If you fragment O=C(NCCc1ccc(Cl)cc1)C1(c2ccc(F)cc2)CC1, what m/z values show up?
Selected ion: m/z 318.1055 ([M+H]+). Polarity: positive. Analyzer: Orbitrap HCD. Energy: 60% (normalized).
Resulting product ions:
>30%: m/z 103.0538 [C8H7+]; 135.0600 [C9H8F+]; 139.0304 [C8H8Cl+]
5-30%: m/z 95.0487 [C6H7O+]; 109.0443 [C7H6F+]; 115.0538 [C9H7+]
<5%: m/z 104.0616 [C8H8+]; 133.0443 [C9H6F+]
